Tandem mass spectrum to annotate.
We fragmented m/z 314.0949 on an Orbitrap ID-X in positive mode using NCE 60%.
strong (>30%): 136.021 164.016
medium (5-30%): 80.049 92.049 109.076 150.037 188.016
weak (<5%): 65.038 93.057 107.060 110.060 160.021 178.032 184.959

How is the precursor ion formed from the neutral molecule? [M+H]+. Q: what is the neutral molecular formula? C16H15N3O2S. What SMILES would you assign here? O=C(CC1Sc2ccccc2NC1=O)NCc1cccnc1.
